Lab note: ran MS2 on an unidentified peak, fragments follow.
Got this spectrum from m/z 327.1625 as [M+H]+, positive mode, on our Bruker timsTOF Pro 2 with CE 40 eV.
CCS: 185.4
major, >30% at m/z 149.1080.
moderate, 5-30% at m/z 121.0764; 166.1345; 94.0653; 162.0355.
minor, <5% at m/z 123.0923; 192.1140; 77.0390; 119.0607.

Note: [M+H]+ assumed; M = 327.1625 - 1.0073 = 326.1552 Da.
Accurate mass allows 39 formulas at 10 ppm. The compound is C18H19FN4O (+2.9 ppm, 11 rings plus double bonds).
Subformula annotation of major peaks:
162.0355 C9H5FNO+, loss of C9H15N3
121.0764 C7H9N2+, loss of C11H11FN2O
94.0653 C6H8N+, loss of C12H12FN3O
Cleavage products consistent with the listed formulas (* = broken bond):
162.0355 *C(=O)c1cc2cc(F)ccc2[nH]1
Conclusion: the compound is c1nn(CC)c2c1C(NC(=O)c1cc3cc(F)ccc3[nH]1)CCC2, formula C18H19FN4O.
